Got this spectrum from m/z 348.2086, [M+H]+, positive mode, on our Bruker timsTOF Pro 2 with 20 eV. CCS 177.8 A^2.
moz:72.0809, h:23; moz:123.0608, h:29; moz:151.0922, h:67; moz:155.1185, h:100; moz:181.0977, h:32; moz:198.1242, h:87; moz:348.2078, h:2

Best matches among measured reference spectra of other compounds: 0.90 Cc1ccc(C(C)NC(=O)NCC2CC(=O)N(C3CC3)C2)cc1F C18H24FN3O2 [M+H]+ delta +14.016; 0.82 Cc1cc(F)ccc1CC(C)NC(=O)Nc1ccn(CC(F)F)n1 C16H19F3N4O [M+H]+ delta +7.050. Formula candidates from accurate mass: C19H26FN3O2 (+1.2 ppm), C9H27F2N9OS (-4.1 ppm), C14H26F5N3O (+5.0 ppm), C19H29N3OS (-5.2 ppm), C11H27F2N5O5 (+9.5 ppm); 28 CHNOPSFCl formulas within 10 ppm. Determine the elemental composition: C19H26FN3O2. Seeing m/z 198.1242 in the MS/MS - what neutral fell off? C10H11F. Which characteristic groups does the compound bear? lactam; urea; benzene ring; aryl fluoride. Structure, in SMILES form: CCC(NC(=O)NCC1CC(=O)N(C2CC2)C1)c1ccc(C)c(F)c1.
